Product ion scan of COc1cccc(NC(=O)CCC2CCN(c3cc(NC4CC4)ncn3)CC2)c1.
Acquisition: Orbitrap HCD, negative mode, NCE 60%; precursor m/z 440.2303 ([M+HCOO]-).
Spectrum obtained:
LOW, ≤ 5 %: 176.0709; 271.1557; 394.2231 | MID, 5–30 %: 95.0859; 107.0370; 108.0441; 161.0824; 229.1447 | HIGH, > 30 %: 44.9976; 122.0604; 134.0240; 149.0824
